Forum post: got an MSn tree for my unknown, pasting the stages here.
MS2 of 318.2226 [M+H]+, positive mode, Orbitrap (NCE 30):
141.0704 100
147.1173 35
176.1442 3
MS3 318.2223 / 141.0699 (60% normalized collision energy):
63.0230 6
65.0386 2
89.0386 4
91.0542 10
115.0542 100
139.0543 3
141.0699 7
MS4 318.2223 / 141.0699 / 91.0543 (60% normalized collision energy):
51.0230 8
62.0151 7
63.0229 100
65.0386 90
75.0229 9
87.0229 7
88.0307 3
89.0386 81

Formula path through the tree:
C23H28N+, minus C12H19N gives C11H9+, minus C4H2 gives C7H7+
FORMULA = C23H27N
CLASS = Naphthalenes
NAME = butenafine
SMILES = CN(Cc1ccc(C(C)(C)C)cc1)Cc1cccc2ccccc12
